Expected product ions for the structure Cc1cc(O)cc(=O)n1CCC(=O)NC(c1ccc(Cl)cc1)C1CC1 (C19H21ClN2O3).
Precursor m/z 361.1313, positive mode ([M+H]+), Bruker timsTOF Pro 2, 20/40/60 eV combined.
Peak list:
STRONG, >30%: 165.0473	130.0784	126.0558	129.0708	180.0661	125.0161. MEDIUM, 5-30%: 128.0627	115.0551	361.1313. WEAK, <5%: 108.0451.
Collision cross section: 186.8
